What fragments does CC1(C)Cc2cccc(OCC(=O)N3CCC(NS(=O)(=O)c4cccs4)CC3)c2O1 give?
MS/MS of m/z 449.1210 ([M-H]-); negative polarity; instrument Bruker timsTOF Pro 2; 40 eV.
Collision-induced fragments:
(245.043,100%) "C9H13N2O2S2-" | (146.958,56%) "C4H3O2S2-" | (449.121,46%) "C21H25N2O5S2-" | (82.996,14%) "C4H3S-" | (163.076,13%) "C10H11O2-" | (243.027,10%) "C9H11N2O2S2-" | (187.984,6%) "C6H6NO2S2-" | (161.969,6%) "C4H4NO2S2-" | (220.098,5%) "C12H14NO3-" | (162.091,2%) "C10H12NO-"
